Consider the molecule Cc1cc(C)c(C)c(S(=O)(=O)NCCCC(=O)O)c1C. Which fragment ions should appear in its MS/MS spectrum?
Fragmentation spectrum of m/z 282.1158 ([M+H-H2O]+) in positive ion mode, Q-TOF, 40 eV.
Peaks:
mz,intensity,formula
79.054,4,
91.055,12,
93.069,12,
103.054,4,
105.070,59,
115.053,3,C9H7+
115.056,5,
117.071,13,C9H9+
118.077,9,C9H10+
118.081,2,
131.084,5,C10H11+
133.102,100,C10H13+
